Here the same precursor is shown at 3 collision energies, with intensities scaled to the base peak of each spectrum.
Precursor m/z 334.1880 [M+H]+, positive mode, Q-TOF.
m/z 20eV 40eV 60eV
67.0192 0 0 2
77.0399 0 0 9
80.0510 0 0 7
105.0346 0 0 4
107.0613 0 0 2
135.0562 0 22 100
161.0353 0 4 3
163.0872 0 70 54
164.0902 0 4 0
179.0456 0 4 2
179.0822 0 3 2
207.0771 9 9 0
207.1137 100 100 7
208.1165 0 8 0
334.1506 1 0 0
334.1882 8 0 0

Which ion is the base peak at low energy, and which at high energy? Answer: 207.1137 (C11H15N2O2+) and 135.0562 (C7H7N2O+), respectively.
formula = C16H23N5O3
smiles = Cc1noc(CN(C)C(=O)c2nn(CC)c3c2CC(C)OC3C)n1
